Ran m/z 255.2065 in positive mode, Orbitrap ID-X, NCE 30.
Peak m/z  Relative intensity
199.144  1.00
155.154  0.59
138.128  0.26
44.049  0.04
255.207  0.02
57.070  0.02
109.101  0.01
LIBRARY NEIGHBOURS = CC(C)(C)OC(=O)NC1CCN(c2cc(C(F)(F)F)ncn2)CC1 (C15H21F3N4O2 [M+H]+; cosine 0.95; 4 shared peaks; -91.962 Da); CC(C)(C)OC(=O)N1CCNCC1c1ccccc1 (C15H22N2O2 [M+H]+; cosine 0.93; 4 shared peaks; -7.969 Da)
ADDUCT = [M+H]+
FORMULA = C14H26N2O2
NEUTRAL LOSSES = C4H8 (butene) to 199.144, C5H8O2 (a Boc group, as isobutene + CO2) to 155.154
RDBE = 3
SMILES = C1CC(NC(=O)OC(C)(C)C)C2(C1)CCNCC2
